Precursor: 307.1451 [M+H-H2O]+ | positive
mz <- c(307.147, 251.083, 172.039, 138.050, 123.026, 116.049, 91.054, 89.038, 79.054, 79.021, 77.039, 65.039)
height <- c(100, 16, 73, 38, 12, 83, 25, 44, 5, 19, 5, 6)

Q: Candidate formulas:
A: C12H20N8OS (+1.0 ppm), C11H22ClFN6O2 (+2.2 ppm), C19H20N2O3 (+3.1 ppm), C10H25N6O2PS (-4.1 ppm); 22 CHNOPSFCl formulas within 5 ppm
Q: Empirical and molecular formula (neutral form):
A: C19H20N2O3
Q: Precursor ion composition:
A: C19H19N2O2+
Q: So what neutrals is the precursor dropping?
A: C4H8 (butene) to 251.083
Q: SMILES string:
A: CCCCN1C(=O)C(O)(CC(=O)c2cccnc2)c2ccccc21
Q: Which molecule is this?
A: 1-butyl-3-hydroxy-3-[2-oxo-2-(pyridin-3-yl)ethyl]-1,3-dihydro-2H-indol-2-one
Q: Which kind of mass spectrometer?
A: Orbitrap ID-X, MSn scans merged into one pseudo-MS2
Q: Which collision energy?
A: NCE 20/40/45/60 merged
